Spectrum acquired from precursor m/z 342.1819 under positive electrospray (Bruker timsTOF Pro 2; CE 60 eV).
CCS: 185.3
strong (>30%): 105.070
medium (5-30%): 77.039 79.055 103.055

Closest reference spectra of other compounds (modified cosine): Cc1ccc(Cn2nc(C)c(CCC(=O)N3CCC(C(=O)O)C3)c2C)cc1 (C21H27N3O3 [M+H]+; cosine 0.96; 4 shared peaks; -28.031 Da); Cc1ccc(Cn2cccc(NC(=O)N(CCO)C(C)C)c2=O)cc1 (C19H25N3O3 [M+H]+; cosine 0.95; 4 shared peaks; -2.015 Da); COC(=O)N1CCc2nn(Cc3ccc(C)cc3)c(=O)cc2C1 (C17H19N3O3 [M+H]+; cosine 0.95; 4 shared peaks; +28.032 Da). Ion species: [M+H]+. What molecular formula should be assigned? C19H23N3O3. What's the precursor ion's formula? C19H24N3O3+. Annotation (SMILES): Cc1ccc(Cn2cccc(NC(=O)NC3CCOC3C)c2=O)cc1. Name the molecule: 3-(2-methyloxolan-3-yl)-1-{1-[(4-methylphenyl)methyl]-2-oxo-1,2-dihydropyridin-3-yl}urea.
